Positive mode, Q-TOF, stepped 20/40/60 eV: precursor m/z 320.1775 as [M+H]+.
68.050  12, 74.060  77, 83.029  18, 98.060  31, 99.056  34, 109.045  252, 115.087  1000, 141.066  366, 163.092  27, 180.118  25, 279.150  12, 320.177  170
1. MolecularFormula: C17H22FN3O2
2. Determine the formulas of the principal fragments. 141.066 C6H9N2O2+, 115.087 C5H11N2O+, 109.045 C7H6F+, 99.056 C4H7N2O+, 98.060 C5H8NO+, 74.060 C3H8NO+
3. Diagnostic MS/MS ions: 109.045 = fluorobenzyl
4. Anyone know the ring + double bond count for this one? 8
5. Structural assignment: C(NC(=O)N1CC(NC(C)=O)C1)C1(c2ccc(F)cc2)CCC1
6. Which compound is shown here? 3-acetamido-N-{[1-(4-fluorophenyl)cyclobutyl]methyl}azetidine-1-carboxamide
